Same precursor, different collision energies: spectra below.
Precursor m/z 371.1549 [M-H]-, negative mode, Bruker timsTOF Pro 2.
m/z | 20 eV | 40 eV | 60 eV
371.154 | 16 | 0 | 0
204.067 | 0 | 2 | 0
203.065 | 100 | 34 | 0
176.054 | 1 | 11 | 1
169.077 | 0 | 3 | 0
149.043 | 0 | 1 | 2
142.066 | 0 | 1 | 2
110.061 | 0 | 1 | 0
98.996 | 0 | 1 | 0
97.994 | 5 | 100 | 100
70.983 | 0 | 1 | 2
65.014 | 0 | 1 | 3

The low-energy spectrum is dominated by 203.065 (C11H11N2S-), the high-energy spectrum by 97.994 (C3H2N2S-).
{"fragments": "203.065 C11H11N2S-; 176.054 C10H10NS-; 97.994 C3H2N2S-", "formula": "C19H24N4O2S", "smiles": "CNC(=O)C1CCCN1CC(=O)Nc1ncc(Cc2cccc(C)c2)s1"}
